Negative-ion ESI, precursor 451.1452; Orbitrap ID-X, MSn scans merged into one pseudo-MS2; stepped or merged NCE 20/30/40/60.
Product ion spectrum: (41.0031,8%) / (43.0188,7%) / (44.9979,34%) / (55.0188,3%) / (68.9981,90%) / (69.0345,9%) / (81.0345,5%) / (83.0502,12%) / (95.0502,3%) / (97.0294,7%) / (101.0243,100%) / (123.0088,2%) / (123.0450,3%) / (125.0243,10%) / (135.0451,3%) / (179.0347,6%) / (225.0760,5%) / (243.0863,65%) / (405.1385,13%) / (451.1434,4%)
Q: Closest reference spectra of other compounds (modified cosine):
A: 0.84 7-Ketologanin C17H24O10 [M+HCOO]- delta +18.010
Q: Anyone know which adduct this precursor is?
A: [M+HCOO]-
Q: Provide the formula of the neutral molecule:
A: C17H26O11
Q: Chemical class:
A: Prenol lipids / Terpene glycosides
Q: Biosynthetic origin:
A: Terpenoids / Monoterpenoids
Q: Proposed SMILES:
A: COC(=O)C1=COC(OC2OC(CO)C(O)C(O)C2O)C2C1C(O)CC2(C)O
Q: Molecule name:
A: Shanzhiside methyl ester
